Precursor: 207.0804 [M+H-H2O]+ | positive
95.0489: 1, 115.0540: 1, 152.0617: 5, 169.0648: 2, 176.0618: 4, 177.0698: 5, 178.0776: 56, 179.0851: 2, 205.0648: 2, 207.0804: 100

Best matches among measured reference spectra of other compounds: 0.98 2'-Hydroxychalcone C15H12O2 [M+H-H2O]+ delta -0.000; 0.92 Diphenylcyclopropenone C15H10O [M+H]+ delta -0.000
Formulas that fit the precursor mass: C15H12O2 (-0.2 ppm), C5H10F2N6O2 (+1.6 ppm), C7H16N2O4S (+2.7 ppm), C10H13ClN4 (+3.6 ppm), C9H18Cl2N2 (-4.5 ppm); 9 CHNOPSFCl formulas within 5 ppm
Give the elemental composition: C15H12O2
Precursor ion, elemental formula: C15H11O+
Fragmentation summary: 178.0776 C14H10+, 177.0698 C14H9+
Structure, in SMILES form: O=C(C=Cc1ccccc1O)c1ccccc1
What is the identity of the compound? 2-Hydroxychalcone
Which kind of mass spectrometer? Orbitrap ID-X
Energy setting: NCE 20/60/75 merged
